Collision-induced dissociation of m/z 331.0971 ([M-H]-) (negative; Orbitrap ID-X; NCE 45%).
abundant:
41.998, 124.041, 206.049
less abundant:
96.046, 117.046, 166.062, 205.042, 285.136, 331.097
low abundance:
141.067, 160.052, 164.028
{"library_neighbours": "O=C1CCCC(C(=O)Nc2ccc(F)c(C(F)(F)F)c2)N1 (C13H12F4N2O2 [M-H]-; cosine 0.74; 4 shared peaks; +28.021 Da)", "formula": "C16H17ClN4O2", "fragments": "206.049 C10H9ClN3-; 124.041 C6H6NO2-; 41.998 CNO-", "diagnostic_ions": "41.998 = cyanate", "rdbe": "10", "smiles": "Cc1cn(-c2ccc(Cl)cc2)nc1NC(=O)C1CCNC(=O)C1", "name": "N-[1-(4-chlorophenyl)-4-methyl-1H-pyrazol-3-yl]-2-oxopiperidine-4-carboxamide"}
